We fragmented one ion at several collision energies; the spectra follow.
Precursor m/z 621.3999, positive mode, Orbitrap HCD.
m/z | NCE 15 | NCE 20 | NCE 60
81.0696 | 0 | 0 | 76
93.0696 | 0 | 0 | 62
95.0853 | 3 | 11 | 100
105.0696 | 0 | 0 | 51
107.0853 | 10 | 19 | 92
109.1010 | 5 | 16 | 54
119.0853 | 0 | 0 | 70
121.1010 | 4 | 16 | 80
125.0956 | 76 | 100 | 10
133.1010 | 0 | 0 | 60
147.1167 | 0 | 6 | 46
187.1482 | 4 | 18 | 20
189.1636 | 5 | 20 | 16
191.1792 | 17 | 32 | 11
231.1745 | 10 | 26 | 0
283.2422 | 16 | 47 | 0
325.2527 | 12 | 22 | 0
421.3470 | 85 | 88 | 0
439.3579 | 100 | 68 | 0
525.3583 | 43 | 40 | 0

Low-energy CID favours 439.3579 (C30H47O2+), whereas high-energy CID favours 95.0853 (C7H11+).
Precursor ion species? [M+H]+
Exercise: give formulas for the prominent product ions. 525.3583 C33H49O5+, 439.3579 C30H47O2+, 421.3470 C30H45O+, 325.2527 C23H33O+, 283.2422 C21H31+, 231.1745 C16H23O+, 191.1792 C14H23+, 189.1636 C14H21+
Determine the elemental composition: C35H56O9
Biosynthetic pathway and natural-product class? Terpenoids > Triterpenoids > Dammarane and Protostane triterpenoids
Give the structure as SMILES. C=C(C)C(O)CCC(C)(O)C1(O)CCC2(C)C1C(OC(C)=O)CC1C3(C)CCC(OC(=O)CC(=O)O)C(C)(C)C3CCC12C
Which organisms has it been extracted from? Betula pendula
